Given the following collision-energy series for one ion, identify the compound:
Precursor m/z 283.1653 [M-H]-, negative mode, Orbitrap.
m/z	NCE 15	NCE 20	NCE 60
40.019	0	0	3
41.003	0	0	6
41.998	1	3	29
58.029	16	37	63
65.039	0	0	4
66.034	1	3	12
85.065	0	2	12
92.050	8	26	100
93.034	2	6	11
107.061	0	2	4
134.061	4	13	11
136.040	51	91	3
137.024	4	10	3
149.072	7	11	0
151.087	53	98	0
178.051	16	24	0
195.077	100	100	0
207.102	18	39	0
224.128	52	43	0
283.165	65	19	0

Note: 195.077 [C9H11N2O3-] is the top peak at low CE, replaced by 92.050 [C6H6N-] once the energy is high.
{"formula": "C14H24N2O4", "class": "Amino acids, peptides, and analogues", "smiles": "CCC(CC)OC1C=C(C(=O)O)CC(N)C1NC(C)=O", "name": "Oseltamivir acid"}
